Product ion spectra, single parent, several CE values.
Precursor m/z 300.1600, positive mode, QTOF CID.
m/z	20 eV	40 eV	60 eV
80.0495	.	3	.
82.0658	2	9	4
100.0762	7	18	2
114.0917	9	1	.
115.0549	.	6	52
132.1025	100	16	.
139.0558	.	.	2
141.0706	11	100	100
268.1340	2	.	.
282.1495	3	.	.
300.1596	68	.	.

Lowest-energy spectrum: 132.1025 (C6H14NO2+) on top. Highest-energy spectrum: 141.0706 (C11H9+) on top.
Q: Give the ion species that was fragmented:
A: [M+H]+
Q: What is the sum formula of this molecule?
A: C18H21NO3
Q: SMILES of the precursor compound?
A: c1cc2ccccc2cc1CC(=O)N1CC(OC)CC1CO
